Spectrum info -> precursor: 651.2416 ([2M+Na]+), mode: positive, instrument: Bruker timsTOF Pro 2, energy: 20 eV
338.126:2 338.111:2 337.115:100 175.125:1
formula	C17H18N2O4
smiles	Cc1noc(C)c1CC(=O)N1CC(CC(=O)O)c2ccccc21
name	2-{1-[2-(3,5-dimethyl-1,2-oxazol-4-yl)acetyl]-2,3-dihydro-1H-indol-3-yl}acetic acid
